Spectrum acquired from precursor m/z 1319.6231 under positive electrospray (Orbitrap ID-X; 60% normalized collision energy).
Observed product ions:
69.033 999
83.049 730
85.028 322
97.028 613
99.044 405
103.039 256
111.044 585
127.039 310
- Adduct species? [M+H]+
- What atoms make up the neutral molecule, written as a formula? C63H98O29
- Molecule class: Triterpenoids
- Proposed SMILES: CC1OC2OC3C(OCC(O)C3O)OC(=O)C34CCC(C)(C)CC3C3=CCC5C6(C)CC(O)C(OC7OC(CO)C(O)C(O)C7OC7OCC(OC(=O)CC(C)(O)CC(=O)OC1C(OC1OCC(O)C(O)C1O)C2O)C(O)C7O)C(C)(CO)C6CCC5(C)C3(C)CC4
- Give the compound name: Tubeimoside I
